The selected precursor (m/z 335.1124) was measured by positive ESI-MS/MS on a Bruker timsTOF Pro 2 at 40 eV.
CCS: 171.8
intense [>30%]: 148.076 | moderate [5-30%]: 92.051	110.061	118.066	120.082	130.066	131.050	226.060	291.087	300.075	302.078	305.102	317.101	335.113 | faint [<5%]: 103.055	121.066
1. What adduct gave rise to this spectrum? [M+H]+
2. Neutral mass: 334.1041
3. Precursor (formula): C16H14F3N4O+
4. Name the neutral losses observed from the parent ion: H2O (water) to 317.101, CH2O (formaldehyde) to 305.102
5. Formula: C16H13F3N4O
6. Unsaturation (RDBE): 11
7. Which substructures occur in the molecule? aniline nitrogen, nitrile, pyridine, trifluoromethyl
8. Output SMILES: N#Cc1ccc(C(F)(F)F)nc1NC1CCOC1c1cccnc1
